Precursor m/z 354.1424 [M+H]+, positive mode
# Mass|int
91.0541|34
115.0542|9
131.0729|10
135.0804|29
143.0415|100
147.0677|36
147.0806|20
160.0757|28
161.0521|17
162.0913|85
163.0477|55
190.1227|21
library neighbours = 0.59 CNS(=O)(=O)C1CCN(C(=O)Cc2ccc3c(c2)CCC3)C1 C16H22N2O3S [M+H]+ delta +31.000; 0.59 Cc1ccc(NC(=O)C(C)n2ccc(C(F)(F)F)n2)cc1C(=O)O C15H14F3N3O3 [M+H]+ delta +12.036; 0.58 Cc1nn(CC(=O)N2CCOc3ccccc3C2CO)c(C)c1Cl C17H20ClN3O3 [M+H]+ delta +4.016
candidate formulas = C17H18F3N3O2 (0.0 ppm), C12H24N3O7P (-0.2 ppm), C13H24ClN3O6 (-0.7 ppm), C11H20FN5O7 (+1.3 ppm), C11H24Cl2F3N5 (-2.7 ppm); 33 CHNOPSFCl formulas within 5 ppm
formula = C17H18F3N3O2
precursor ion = C17H19F3N3O2+
fragments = 163.0477 C6H6F3N2+; 162.0913 C10H12NO+; 143.0415 C6H5F2N2+
diagnostic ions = 91.0541 = benzyl/tropylium
smiles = COc1cccc2c1CN(C(=O)C(C)n1ccc(C(F)(F)F)n1)CC2
instrument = Orbitrap ID-X
collision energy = 60% (normalized)
